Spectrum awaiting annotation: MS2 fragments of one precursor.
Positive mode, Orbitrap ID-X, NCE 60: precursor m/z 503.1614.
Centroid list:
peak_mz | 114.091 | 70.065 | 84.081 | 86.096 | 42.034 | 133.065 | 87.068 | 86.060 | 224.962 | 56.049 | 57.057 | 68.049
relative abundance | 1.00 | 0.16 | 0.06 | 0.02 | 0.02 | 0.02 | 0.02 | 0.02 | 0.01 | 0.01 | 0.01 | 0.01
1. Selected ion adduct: [M+H]+
2. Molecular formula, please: C25H28Cl2N4O3
3. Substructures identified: amide, tertiary amine, nitrile, benzene ring, pyridine, morpholine, aryl chloride
4. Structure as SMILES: CCCC(NC(=O)C(C#N)=Cc1nc(Cl)ccc1Cl)c1ccc(OCCN2CCOCC2)cc1
